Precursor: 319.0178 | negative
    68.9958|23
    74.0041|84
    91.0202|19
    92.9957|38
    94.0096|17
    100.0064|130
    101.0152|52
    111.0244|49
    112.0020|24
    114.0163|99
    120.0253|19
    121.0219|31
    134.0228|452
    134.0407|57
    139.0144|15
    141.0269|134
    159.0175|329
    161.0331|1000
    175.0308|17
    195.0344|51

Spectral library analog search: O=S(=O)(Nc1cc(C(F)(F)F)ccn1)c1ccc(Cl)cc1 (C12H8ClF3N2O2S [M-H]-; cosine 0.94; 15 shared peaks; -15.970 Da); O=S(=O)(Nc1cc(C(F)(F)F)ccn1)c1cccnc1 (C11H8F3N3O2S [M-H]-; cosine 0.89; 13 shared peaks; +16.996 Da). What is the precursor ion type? [M-H]-. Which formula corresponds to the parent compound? C12H8F4N2O2S. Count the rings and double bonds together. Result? 8. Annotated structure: O=S(=O)(Nc1cc(C(F)(F)F)ccn1)c1cccc(F)c1. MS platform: Bruker timsTOF Pro 2. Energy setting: 60 eV. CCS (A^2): 160.2.
